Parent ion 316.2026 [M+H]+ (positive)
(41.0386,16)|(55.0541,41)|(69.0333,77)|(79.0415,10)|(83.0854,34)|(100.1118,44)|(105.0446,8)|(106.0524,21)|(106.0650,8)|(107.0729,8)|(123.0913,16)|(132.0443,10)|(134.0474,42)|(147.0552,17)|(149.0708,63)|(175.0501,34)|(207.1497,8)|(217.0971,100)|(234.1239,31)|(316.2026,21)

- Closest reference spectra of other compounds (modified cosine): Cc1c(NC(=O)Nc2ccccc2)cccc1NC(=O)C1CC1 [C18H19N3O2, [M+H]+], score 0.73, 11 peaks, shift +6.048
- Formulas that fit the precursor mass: C9H27FN7O2P (+1.7 ppm), C18H25N3O2 (+2.1 ppm), C8H23F2N9O2 (+3.3 ppm); 12 CHNOPSFCl formulas within 5 ppm
- Which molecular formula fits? C18H25N3O2
- SMILES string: Cc1ccc(NC(=O)NC2CCCCC2)cc1NC(=O)C1CC1
- Instrument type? Orbitrap ID-X, MSn scans merged into one pseudo-MS2
- Collision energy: NCE 20/30/40/60 merged
